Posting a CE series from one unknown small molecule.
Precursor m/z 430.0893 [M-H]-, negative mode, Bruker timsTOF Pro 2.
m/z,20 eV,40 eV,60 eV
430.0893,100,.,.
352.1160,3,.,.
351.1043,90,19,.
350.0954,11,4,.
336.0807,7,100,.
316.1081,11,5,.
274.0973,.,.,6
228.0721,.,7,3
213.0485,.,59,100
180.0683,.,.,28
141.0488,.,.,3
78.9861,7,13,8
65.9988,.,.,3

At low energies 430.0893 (C20H20N3O4S2-) dominates the spectrum; 213.0485 (C12H9N2S-) does so at high energies.
{"fragments": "351.1043 C19H17N3O2S-, 350.0954 C19H16N3O2S-, 336.0807 C18H14N3O2S-, 213.0485 C12H9N2S-, 78.9861 CH3O2S-", "formula": "C20H21N3O4S2", "smiles": "CC1Cc2cc(-c3csc(CC(=O)NCc4ccco4)n3)ccc2N1S(C)(=O)=O"}
